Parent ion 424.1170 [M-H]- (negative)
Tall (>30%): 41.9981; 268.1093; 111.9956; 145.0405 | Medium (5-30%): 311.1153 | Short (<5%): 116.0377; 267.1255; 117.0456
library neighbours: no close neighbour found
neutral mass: 425.1255
formula: C21H20ClN5O3
diagnostic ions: 41.9981 = cyanate
smiles: O=C(NCC1CCCN(C(=O)c2n[nH]c3ccccc3c2=O)C1)c1ccncc1Cl
instrument: Orbitrap ID-X
collision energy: NCE 60%
